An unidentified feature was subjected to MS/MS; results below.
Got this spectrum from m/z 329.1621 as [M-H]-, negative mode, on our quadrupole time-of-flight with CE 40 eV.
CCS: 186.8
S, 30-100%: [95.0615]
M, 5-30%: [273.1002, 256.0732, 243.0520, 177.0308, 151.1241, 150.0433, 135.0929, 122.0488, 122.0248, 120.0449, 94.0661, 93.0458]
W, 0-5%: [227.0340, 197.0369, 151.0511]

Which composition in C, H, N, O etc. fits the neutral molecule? C17H22N4O3. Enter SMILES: CCc1c(C(=O)NCc2ccc([N+](=O)[O-])cc2)cnn1C(C)(C)C.
